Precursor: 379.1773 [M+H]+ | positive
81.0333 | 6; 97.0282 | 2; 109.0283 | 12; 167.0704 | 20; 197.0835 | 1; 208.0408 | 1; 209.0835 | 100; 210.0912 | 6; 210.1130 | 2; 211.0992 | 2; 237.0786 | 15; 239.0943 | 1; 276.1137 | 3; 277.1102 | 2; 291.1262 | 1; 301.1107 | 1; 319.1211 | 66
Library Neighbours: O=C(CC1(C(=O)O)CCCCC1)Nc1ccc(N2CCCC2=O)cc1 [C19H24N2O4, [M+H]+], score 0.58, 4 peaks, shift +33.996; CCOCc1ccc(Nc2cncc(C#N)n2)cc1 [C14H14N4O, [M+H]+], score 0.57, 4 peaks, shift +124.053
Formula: C18H23FN4O4
Fragments: 319.1211 C15H16FN4O3+; 209.0835 C9H10FN4O+; 167.0704 C9H11O3+
Groups: amide, piperazine, furan, pyrimidine, aryl fluoride
Smiles: Cc1nc(N2CCN(C(=O)c3ccc(COC(C)C)o3)CC2)[nH]c(=O)c1F
Instrument: Orbitrap ID-X
Collision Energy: NCE 30%
